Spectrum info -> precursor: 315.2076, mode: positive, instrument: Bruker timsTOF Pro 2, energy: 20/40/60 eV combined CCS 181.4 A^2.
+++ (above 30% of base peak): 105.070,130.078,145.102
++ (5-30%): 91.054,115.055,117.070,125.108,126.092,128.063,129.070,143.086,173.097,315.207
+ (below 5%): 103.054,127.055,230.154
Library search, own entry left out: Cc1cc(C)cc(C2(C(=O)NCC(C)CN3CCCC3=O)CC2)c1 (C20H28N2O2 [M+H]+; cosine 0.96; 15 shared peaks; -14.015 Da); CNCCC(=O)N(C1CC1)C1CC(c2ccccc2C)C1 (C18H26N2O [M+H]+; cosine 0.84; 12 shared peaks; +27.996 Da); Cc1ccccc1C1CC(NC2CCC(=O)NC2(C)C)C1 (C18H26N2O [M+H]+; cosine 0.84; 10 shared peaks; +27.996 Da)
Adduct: [M+H]+
Possible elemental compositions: C10H28FN6O2P (+2.5 ppm), C19H26N2O2 (+2.8 ppm), C18H31ClO2 (-3.0 ppm), C14H27ClN6 (+5.6 ppm), C12H23FN8O (+7.8 ppm); 19 CHNOPSFCl formulas within 10 ppm
Formula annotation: C19H26N2O2
Calculated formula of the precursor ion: C19H27N2O2+
Structure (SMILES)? Cc1cc(C)cc(C2(C(=O)NC(C)CN3CCCC3=O)CC2)c1
